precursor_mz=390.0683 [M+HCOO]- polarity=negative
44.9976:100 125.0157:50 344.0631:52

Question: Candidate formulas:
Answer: C17H16ClN3OS (-0.5 ppm), C10H7F4N9O (-2.5 ppm), C13H17FN3O3PS (-3.3 ppm), C20H9F2N3O (-3.7 ppm), C11H20FNO6S2 (-4.4 ppm); 44 CHNOPSFCl formulas within 5 ppm
Question: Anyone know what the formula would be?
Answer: C17H16ClN3OS
Question: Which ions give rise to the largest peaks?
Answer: 344.0631 C17H15ClN3OS-; 125.0157 C7H6Cl-
Question: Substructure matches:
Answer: amide; benzene ring; thiophene; pyrazole; aryl chloride
Question: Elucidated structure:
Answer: Cn1nc(-c2cccs2)cc1CNC(=O)Cc1ccccc1Cl
Question: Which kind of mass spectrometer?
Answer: Orbitrap ID-X
Question: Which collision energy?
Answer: 20% (normalized)
